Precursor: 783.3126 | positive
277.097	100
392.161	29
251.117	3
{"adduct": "[2M+H]+", "neutral_mass": "391.1532", "formula": "C22H21N3O4", "precursor_ion": "C44H43N6O8+", "groups": "carboxylic acid, amide, methoxy, benzene ring, pyrrolidine, pyrazole", "smiles": "COc1ccc(-c2nn(-c3ccccc3)cc2C(=O)N2CCC(C(=O)O)C2)cc1", "name": "1-[3-(4-methoxyphenyl)-1-phenyl-1H-pyrazole-4-carbonyl]pyrrolidine-3-carboxylic acid", "instrument": "Bruker timsTOF Pro 2", "collision_energy": "60 eV", "ccs": "276.9"}
